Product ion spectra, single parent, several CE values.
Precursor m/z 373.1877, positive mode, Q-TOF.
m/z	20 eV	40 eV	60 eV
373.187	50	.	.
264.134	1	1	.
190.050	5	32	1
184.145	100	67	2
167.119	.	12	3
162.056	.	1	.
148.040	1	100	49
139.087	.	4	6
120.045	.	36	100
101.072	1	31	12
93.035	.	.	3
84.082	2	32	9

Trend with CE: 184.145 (C9H18N3O+) dominant early, 120.045 (C7H6NO+) dominant late.
ADDUCT	[M+H]+
FRAGMENTS	190.050 C10H8NO3+; 184.145 C9H18N3O+; 167.119 C9H15N2O+; 148.040 C8H6NO2+; 120.045 C7H6NO+; 101.072 C4H9N2O+; 84.082 C5H10N+
FORMULA	C19H24N4O4
SMILES	O=C1Nc2ccccc2OC1CC(=O)N1CCC(N2CCCNC2=O)CC1
